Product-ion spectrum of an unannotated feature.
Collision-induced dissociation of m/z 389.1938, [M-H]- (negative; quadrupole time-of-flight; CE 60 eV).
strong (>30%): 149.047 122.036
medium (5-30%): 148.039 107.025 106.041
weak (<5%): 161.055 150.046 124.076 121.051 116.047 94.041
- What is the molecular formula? C18H26N6O4
- Best-matching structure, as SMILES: CC(NC(=O)CCC(=O)Nc1ccc2[nH]c(=O)[nH]c2n1)C(C)N1CCOCC1
- What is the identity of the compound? N'-[3-(morpholin-4-yl)butan-2-yl]-N-{2-oxo-1H,2H,3H-imidazo[4,5-b]pyridin-5-yl}butanediamide
